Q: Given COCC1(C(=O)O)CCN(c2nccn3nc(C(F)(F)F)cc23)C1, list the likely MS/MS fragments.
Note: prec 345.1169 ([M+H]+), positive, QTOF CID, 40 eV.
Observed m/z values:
**HIGH, above 30% of base peak** 267.0854
**MID, 5-30%** 81.0339 / 113.0601 / 215.0541 / 253.0699 / 269.1009
**LOW, below 5%** 85.0652 / 99.0445 / 202.0478 / 239.0559 / 240.0727 / 241.0703 / 252.0654 / 299.1121 / 327.1070 / 345.1174
CCS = 176.2
